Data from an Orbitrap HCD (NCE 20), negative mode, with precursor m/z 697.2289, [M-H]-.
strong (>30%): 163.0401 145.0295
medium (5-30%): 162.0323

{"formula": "C39H38O12", "fragments": "163.0401 C9H7O3-, 162.0323 C9H6O3-, 145.0295 C9H5O2-", "diagnostic_ions": "163.0401 = coumarate", "class": "Lignans, neolignans and related compounds", "groups": "ester, phenol, alcohol, methoxy, benzene ring", "name": "Dadahol A", "smiles": "C(=Cc1ccc(O)cc1)C(=O)OCC=Cc1cc(OC)c(OC(COC(=O)C=Cc2ccc(O)cc2)C(O)c2ccc(O)c(OC)c2)c(OC)c1", "reported_from": "Artocarpus lacucha, Artocarpus dadah"}
